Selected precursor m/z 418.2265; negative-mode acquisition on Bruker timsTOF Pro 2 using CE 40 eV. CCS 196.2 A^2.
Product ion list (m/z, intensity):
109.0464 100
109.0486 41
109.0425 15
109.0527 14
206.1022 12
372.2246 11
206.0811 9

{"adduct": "[M+HCOO]-", "neutral_mass": "373.2278", "candidate_formulas": "C20H28FN5O (+1.4 ppm), C17H29F2N5O2 (-1.7 ppm), C19H32FNO5 (+4.9 ppm), C10H32N9O4P (-8.5 ppm), C20H33F2NOS (+8.6 ppm); 30 CHNOPSFCl formulas within 10 ppm", "formula": "C20H28FN5O", "fragments": "109.0464 C7H6F-", "groups": "urea, benzene ring, piperidine, aryl fluoride", "smiles": "C(c1ccc(F)cc1)C(NC(=O)N1CCC(Cn2ccnn2)CC1)C(C)C"}
